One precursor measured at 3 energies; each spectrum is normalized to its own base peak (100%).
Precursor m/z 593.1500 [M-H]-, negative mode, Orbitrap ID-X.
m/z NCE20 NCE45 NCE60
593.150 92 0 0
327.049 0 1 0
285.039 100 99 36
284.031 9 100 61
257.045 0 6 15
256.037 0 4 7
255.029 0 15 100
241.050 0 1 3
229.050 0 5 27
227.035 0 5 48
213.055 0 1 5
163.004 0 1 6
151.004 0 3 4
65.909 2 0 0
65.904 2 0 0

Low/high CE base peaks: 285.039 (C15H9O6-) / 255.029 (C14H7O5-).
- Key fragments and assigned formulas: 285.039 C15H9O6-, 284.031 C15H8O6-, 257.045 C14H9O5-, 255.029 C14H7O5-
- Formula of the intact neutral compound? C27H30O15
- Proposed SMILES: CC1OC(OC2C(O)C(CO)OC(Oc3c(-c4ccc(O)cc4)oc4cc(O)cc(O)c4c3=O)C2O)C(O)C(O)C1O
- Identify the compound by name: 3''-O-L-Rhamnopyranosylastragalin
- Organisms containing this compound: Peltophorum pterocarpum, Justicia laevilinguis and others
